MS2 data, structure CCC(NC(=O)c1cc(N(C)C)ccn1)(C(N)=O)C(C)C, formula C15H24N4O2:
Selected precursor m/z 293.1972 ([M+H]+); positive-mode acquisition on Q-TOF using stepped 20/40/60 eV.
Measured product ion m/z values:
79.042 5 C5H5N+
81.057 3 C5H7N+
93.057 3 C6H7N+
94.065 5 C6H8N+
106.053 10 C6H6N2+
121.076 79 C7H9N2+
148.087 10 C8H10N3+
149.071 4 C8H9N2O+
166.098 5 C8H12N3O+
248.176 100 C14H22N3O+
276.171 5 C15H22N3O2+
293.198 8 C15H25N4O2+
CCS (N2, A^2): 171.8
